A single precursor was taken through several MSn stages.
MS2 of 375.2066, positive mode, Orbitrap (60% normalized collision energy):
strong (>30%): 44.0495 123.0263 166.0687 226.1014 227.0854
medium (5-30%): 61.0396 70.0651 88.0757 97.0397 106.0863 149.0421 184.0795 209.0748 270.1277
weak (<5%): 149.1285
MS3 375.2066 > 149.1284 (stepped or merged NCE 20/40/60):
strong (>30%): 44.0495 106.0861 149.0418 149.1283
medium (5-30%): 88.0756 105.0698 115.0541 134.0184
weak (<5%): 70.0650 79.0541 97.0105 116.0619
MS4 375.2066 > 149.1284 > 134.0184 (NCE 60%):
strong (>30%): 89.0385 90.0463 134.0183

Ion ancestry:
C16H31N4O4S+ -(C10H14N2O2S)-> C6H17N2O2+
1. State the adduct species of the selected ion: [M+H]+
2. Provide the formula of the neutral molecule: C16H30N4O4S
3. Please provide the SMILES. NCCOCCOCCNC(=O)CCCCC1SCC2NC(=O)NC21
